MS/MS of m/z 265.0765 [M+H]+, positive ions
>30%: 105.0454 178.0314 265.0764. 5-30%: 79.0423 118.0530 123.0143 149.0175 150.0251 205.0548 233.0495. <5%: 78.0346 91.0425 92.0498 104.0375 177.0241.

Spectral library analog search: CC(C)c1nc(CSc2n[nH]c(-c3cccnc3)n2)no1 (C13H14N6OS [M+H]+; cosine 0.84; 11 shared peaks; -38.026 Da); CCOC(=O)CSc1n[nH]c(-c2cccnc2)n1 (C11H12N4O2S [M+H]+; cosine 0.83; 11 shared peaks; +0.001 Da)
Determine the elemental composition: C11H12N4O2S
Annotated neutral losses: CH4O (methanol) to 233.0495
Predicted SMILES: COC(=O)C(C)Sc1n[nH]c(-c2cccnc2)n1
Instrument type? Bruker timsTOF Pro 2
Collision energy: 20/40/60 eV combined
